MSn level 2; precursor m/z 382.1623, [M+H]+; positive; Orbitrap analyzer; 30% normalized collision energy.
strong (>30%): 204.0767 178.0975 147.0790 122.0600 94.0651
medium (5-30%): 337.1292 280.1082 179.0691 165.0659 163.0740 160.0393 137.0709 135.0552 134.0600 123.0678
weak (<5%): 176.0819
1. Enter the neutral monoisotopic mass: 381.1549
2. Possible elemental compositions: C18H19N7O3 (+0.2 ppm), C16H28ClNO7 (-1.1 ppm), C17H23F4NO4 (-3.4 ppm); 41 CHNOPSFCl formulas within 5 ppm
3. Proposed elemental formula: C18H19N7O3
4. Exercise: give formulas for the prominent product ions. 163.0740 C8H9N3O+, 147.0790 C8H9N3+, 134.0600 C8H8NO+, 122.0600 C7H8NO+, 94.0651 C6H8N+
5. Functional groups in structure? amide, methoxy, urea, benzene ring
6. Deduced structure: COc1ccc(NC(=O)NCc2cccc(C(N)=O)c2)cc1-n1nnnc1C
